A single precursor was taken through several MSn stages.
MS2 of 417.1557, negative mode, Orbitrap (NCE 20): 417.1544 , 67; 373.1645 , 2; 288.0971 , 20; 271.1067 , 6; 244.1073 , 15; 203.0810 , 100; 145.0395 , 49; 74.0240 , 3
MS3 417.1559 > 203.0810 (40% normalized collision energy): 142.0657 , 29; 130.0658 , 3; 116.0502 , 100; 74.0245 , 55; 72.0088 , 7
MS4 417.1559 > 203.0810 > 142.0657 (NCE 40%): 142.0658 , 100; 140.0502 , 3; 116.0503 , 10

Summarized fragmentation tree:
C23H21N4O4- -(C12H10N2O2)-> C11H11N2O2- -(CH3NO2)-> C10H8N-
1. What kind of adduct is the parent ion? [M-H]-
2. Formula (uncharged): C23H22N4O4
3. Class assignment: Organic acids and derivatives / Carboxylic acids and derivatives
4. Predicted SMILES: O=C(CCCn1cnc2ccccc2c1=O)NC(Cc1c[nH]c2ccccc12)C(=O)O
